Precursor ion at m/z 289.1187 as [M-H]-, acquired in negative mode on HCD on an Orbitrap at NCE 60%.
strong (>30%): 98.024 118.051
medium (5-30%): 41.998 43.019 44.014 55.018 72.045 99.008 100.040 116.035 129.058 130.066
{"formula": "C15H18N2O4", "smiles": "Cc1cc2ccccc2n1CC(=O)NC(CCO)C(=O)O"}
